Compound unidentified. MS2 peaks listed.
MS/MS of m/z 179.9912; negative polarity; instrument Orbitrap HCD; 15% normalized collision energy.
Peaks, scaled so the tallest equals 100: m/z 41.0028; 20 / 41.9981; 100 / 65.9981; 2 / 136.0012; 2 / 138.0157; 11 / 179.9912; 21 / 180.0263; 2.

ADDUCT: [M-H]-
FORMULA: C5H2F3NO3
SMILES: O=C(O)c1cc(C(F)(F)F)no1
